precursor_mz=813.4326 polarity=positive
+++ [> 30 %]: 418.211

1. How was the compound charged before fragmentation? [2M+Na]+
2. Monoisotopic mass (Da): 395.2209
3. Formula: C23H29N3O3
4. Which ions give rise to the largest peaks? 418.211 C23H29N3NaO3+
5. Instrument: Bruker timsTOF Pro 2
6. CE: 40 eV
7. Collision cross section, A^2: 280.3
